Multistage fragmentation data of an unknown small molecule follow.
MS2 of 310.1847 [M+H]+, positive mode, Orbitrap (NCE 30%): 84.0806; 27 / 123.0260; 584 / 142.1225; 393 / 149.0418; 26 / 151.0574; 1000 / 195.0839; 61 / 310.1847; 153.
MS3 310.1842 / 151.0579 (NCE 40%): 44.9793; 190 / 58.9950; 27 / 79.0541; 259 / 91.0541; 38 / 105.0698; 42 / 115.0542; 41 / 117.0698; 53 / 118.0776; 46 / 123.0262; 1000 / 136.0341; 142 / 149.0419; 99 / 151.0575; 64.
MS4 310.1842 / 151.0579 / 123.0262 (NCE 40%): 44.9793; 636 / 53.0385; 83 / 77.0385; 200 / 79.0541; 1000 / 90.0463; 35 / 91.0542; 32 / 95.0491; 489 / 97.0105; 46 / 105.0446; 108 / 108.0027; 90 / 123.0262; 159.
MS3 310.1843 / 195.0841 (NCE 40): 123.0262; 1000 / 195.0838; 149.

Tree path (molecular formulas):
C17H28NO2S+, minus C8H17NO2 gives C9H11S+, minus C2H4 gives C7H7S+
C17H28NO2S+, minus C6H13NO gives C11H15OS+
1. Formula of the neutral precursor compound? C17H27NO2S
2. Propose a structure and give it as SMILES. Cc1ccc(SCCOCCN2CC(C)OC(C)C2)cc1
3. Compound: 2-(2,6-dimethyl-4-morpholinyl)ethyl 2-[(4-methylphenyl)sulfanyl]ethyl ether
